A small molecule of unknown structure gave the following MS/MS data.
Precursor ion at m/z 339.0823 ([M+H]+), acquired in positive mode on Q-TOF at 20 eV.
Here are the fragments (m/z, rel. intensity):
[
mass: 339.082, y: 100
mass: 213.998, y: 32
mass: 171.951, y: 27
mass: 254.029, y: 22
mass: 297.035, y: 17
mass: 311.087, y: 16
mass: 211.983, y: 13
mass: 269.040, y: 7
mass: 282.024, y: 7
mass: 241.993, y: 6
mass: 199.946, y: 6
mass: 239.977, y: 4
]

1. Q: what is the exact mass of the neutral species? 338.0742
2. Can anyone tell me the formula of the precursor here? C14H20BrN4O+
3. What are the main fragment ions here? 254.029 C10H13BrN3+, 213.998 C7H9BrN3+, 171.951 C4H3BrN3+
4. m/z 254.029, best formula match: C10H13BrN3+
5. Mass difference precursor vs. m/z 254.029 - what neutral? C4H7NO
6. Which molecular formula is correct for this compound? C14H19BrN4O
7. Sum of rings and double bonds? 7
8. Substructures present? amide; pyrimidine; aryl bromide
9. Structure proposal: C=CCN(C(=O)c1nc(NC(C)C)ncc1Br)C1CC1
